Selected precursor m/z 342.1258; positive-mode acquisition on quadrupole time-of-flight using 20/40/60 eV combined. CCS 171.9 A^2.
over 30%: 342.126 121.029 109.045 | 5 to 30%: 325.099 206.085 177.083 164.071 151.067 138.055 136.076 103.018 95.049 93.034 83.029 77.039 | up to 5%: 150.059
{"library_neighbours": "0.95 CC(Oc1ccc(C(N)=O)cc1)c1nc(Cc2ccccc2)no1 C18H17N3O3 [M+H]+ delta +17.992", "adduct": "[M+H]+", "formula": "C18H16FN3O3", "precursor_ion": "C18H17FN3O3+", "fragments": "325.099 C18H14FN2O3+, 121.029 C7H5O2+, 109.045 C7H6F+", "neutral_losses": "H3N (ammonia) to 325.099", "rdbe": "12", "smiles": "CC(Oc1ccc(C(N)=O)cc1)c1nc(Cc2ccc(F)cc2)no1"}
